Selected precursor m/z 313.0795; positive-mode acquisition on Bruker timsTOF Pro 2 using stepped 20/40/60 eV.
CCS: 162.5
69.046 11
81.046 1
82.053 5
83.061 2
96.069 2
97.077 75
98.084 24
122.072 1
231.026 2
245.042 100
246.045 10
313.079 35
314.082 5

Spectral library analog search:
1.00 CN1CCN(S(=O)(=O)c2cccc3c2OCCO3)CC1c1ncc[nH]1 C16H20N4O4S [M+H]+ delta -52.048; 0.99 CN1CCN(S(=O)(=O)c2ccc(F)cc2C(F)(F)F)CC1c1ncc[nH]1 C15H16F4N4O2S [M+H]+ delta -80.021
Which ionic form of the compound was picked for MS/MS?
[M+H]+
Formulas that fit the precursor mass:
C18H14FO2P (+2.2 ppm), C12H16N4O2S2 (+2.4 ppm), C11H18ClFN2O3S (+3.7 ppm), C7H14F2N8S2 (-9.2 ppm); 73 CHNOPSFCl formulas within 10 ppm
Empirical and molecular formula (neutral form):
C12H16N4O2S2
What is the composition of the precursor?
C12H17N4O2S2+
Major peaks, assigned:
245.042 C9H13N2O2S2+; 97.077 C5H9N2+; 82.053 C4H6N2+; 69.046 C3H5N2+
Assigned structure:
S(=O)(=O)(c1cccs1)N1CCN(C)C(c2ncc[nH]2)C1
